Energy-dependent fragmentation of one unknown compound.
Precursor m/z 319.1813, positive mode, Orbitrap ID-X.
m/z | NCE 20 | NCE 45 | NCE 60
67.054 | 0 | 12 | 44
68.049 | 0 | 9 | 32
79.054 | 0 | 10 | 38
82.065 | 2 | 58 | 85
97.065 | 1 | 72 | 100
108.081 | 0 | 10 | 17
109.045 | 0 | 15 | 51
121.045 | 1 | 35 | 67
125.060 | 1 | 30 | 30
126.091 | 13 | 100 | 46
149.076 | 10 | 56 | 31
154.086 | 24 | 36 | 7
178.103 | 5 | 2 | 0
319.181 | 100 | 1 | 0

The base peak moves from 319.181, C18H24FN2O2+, at the lowest energy to 97.065, C6H9O+, at the highest.
1. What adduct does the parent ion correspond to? [M+H]+
2. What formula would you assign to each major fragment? 154.086 C8H12NO2+; 149.076 C10H10F+; 126.091 C7H12NO+; 125.060 C7H9O2+; 121.045 C8H6F+; 109.045 C7H6F+; 108.081 C7H10N+; 97.065 C6H9O+
3. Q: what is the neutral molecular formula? C18H23FN2O2
4. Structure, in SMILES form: O=C(NCC1(c2ccc(F)cc2)CC1)C12CNCC1CCOC2
